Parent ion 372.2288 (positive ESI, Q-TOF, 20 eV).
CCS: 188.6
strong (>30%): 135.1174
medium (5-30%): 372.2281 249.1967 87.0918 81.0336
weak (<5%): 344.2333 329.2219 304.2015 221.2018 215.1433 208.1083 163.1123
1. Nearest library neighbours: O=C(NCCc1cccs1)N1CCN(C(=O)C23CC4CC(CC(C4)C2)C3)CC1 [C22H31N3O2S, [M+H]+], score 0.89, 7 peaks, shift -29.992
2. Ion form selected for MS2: [M+H]+
3. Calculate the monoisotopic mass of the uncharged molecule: 371.2209
4. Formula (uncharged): C21H29N3O3
5. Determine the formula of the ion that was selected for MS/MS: C21H30N3O3+
6. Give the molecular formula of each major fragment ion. 249.1967 C15H25N2O+; 221.2018 C14H25N2+; 215.1433 C15H19O+; 208.1083 C10H14N3O2+; 135.1174 C10H15+; 87.0918 C4H11N2+; 81.0336 C5H5O+
7. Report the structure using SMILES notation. O=C(NCc1ccco1)N1CCN(C(=O)C23CC4CC(CC(C4)C2)C3)CC1
